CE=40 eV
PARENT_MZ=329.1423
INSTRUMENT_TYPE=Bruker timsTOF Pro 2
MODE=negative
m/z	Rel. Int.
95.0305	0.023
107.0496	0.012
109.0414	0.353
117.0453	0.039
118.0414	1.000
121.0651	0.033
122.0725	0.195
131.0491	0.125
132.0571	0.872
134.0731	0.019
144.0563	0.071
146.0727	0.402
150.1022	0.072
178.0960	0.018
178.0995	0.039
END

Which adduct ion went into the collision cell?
[M-H]-
Exact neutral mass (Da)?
330.1492
Molecular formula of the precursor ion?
C17H18FN4O2-
Which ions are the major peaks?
150.1022 C8H12N3-; 146.0727 C8H8N3-; 132.0571 C7H6N3-; 122.0725 C6H8N3-; 118.0414 C6H4N3-
From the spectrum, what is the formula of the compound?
C17H19FN4O2
Library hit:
3-[(3-fluorophenyl)methyl]-1-[2-(morpholin-4-yl)pyridin-3-yl]urea
Proposed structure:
O=C(NCc1cccc(F)c1)Nc1cccnc1N1CCOCC1
